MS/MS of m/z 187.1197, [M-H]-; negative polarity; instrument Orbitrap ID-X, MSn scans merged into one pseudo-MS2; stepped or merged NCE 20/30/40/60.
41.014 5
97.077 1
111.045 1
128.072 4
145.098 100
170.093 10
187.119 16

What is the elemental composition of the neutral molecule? C7H16N4O2. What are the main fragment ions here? 170.093 C7H12N3O2-, 128.072 C6H10NO2-, 41.014 CHN2-. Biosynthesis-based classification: Amino acids and Peptides > Small peptides > Aminoacids. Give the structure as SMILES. NC(N)=NCCCCC(N)C(=O)O. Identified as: L-Homoarginine. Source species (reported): Lathyrus tingitanus, Lathyrus sativus, Lathyrus cicera.
